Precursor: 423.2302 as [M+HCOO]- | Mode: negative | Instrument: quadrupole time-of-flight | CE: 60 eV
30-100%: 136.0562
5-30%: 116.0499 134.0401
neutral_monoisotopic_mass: 378.2319. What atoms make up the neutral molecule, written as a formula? C21H31FN2O3. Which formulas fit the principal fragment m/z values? 136.0562 C8H7FN-, 134.0401 C8H5FN-, 116.0499 C8H6N-. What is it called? 2-(3-fluorophenyl)-N-[2-(2-methylpropyl)oxan-4-yl]-2-(morpholin-4-yl)acetamide. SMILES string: CC(C)CC1CC(NC(=O)C(c2cccc(F)c2)N2CCOCC2)CCO1.
